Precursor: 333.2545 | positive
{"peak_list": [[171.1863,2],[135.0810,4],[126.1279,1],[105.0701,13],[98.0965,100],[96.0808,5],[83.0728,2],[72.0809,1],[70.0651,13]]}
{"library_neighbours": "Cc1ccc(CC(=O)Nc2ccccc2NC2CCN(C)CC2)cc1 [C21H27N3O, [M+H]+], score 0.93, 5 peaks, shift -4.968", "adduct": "[M+H]+", "formula": "C20H32N2O2", "precursor_ion": "C20H33N2O2+", "fragments": "135.0810 C9H11O+; 105.0701 C8H9+; 98.0965 C6H12N+; 96.0808 C6H10N+; 70.0651 C4H8N+", "rdbe": "6", "smiles": "COCc1cccc(CC(=O)N(CC(C)C)C2CCN(C)CC2)c1", "instrument": "Bruker timsTOF Pro 2", "collision_energy": "40 eV", "ccs": "180.0"}
